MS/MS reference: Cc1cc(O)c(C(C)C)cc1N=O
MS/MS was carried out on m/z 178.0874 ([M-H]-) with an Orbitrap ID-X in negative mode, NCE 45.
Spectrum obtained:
# m/z	intensidad
83.050	12.1
105.022	9.4
107.037	13.7
132.045	17.2
133.066	100.0
134.061	41.0
147.069	12.4
148.089	17.2
149.084	32.8
162.056	17.2
163.064	30.8
178.087	64.8
